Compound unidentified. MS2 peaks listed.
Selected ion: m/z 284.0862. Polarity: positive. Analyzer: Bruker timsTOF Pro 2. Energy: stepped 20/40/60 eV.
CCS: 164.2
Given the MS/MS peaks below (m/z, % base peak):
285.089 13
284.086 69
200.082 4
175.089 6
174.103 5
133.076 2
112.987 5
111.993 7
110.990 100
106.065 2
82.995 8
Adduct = [M+H]+
Neutral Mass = 283.0779
Precursor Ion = C15H14N3OS+
Fragments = 174.103 C10H12N3+; 110.990 C5H3OS+; 82.995 C4H3S+
Formula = C15H13N3OS
Rdbe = 11
Smiles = Cc1cc(NC(=O)c2cccs2)n(-c2ccccc2)n1
